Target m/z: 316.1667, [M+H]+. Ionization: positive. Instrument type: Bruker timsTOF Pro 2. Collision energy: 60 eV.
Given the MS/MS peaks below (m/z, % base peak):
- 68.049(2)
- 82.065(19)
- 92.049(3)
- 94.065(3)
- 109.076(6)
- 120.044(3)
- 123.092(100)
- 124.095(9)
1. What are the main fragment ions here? 123.092 C7H11N2+; 109.076 C6H9N2+; 94.065 C6H8N+
2. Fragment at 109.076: C6H9N2+
3. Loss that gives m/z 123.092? C10H11NO3
4. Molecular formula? C17H21N3O3
5. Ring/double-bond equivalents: 9
6. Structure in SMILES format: CCOC(=O)c1ccc(NC(=O)Cc2c(C)nn(C)c2C)cc1
